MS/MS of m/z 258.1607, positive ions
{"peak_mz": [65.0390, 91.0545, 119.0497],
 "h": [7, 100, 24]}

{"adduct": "[M+H]+", "formula": "C15H19N3O", "groups": "amide; benzene ring; pyrazole", "smiles": "Cc1ccc(C(=O)NCCn2nc(C)cc2C)cc1", "name": "N-[2-(3,5-dimethyl-1H-pyrazol-1-yl)ethyl]-4-methylbenzamide", "instrument": "Bruker timsTOF Pro 2", "collision_energy": "60 eV", "ccs": "161.7"}
